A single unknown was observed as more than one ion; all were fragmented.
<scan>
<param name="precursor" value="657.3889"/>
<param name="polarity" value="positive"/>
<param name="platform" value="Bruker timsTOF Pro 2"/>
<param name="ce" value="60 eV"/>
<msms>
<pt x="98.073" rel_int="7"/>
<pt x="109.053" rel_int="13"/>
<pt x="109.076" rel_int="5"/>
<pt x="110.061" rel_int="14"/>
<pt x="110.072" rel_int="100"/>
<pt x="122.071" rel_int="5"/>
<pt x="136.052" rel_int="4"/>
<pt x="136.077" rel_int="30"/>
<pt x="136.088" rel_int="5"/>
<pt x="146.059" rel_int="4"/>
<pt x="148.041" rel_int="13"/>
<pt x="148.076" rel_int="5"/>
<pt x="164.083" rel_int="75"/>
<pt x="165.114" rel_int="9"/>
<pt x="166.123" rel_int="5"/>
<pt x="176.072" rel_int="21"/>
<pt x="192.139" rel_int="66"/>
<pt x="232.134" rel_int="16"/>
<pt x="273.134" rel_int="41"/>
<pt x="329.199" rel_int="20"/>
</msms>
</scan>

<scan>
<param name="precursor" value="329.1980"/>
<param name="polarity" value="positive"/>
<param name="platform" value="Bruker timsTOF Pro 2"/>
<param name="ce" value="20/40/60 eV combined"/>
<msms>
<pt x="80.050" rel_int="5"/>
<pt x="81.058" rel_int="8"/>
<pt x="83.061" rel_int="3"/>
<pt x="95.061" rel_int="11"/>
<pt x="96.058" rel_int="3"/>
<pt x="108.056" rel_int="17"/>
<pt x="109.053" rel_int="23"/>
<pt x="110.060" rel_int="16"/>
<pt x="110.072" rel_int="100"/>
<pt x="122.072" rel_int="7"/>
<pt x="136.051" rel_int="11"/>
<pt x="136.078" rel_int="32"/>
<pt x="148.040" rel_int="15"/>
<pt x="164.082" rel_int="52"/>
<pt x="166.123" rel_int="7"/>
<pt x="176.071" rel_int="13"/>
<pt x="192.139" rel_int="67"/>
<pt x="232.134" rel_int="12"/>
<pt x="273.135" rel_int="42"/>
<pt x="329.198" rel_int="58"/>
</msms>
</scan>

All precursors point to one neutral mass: 328.1908 from 657.3889 as [2M+H]+, 328.1907 from 329.1980 as [M+H]+.
Formula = C18H24N4O2
Fragments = from the [2M+H]+ precursor, 273.134 C14H17N4O2+; 192.139 C12H18NO+; 164.083 C8H10N3O+; 136.077 C8H10NO+; 110.072 C5H8N3+
Smiles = CC(C)COc1cccc(NC2CCN(c3cnn(C)c3)C2=O)c1
